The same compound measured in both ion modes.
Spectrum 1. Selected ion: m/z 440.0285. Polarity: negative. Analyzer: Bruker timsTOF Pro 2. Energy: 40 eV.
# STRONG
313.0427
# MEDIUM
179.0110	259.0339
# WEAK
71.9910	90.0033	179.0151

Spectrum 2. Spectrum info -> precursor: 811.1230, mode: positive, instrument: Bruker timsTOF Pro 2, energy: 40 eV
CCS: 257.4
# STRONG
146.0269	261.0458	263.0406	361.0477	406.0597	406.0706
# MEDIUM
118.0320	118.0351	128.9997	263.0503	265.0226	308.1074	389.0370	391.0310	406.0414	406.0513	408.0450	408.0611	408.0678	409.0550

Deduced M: 405.0591 from 440.0285 as [M+Cl]-, 405.0579 from 811.1230 as [2M+H]+.
Molecular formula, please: C15H20ClN3O4S2. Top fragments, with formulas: from the [M+Cl]- precursor, 313.0427 C13H14ClN2O3S-; 90.0033 C2H4NOS-; 71.9910 C2H2NS-. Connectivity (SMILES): NC(=O)CSCCC(=O)Nc1ccc(Cl)c(S(=O)(=O)N2CCCC2)c1. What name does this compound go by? 3-[(carbamoylmethyl)sulfanyl]-N-[4-chloro-3-(pyrrolidine-1-sulfonyl)phenyl]propanamide.
